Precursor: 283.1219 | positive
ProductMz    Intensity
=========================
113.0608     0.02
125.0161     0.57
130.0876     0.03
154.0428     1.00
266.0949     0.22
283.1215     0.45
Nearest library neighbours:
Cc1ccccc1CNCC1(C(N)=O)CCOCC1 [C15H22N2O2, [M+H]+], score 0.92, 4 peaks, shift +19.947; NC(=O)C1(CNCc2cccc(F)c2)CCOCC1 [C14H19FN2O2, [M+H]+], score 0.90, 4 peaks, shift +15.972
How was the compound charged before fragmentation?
[M+H]+
Molecular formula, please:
C14H19ClN2O2
Substructures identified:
amide, secondary amine, benzene ring, aryl chloride
Write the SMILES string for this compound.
NC(=O)C1(CNCc2ccc(Cl)cc2)CCOCC1
What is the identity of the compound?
4-({[(4-chlorophenyl)methyl]amino}methyl)oxane-4-carboxamide
Instrument:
Bruker timsTOF Pro 2
Energy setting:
20 eV
